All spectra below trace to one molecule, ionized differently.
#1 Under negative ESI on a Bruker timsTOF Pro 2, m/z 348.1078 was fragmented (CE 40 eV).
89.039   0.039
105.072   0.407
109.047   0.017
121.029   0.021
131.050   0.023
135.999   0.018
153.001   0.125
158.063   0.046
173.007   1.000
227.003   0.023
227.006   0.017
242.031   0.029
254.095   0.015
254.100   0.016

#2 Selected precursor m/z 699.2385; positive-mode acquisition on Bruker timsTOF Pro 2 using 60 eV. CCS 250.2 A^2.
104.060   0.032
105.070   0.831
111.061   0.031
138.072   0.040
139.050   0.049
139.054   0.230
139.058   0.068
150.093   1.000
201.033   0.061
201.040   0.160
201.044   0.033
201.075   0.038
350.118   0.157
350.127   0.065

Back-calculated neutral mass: 349.1151 from 348.1078 as [M-H]-, 349.1156 from 699.2385 as [2M+H]+.
formula: C18H20FNO3S
fragments: from the [M-H]- precursor, 173.007 C7H6FO2S-; 153.001 C7H5O2S-; 89.039 C7H5-
smiles: Cc1cccc(CC(=O)NC(C)c2ccc(S(C)(=O)=O)c(F)c2)c1
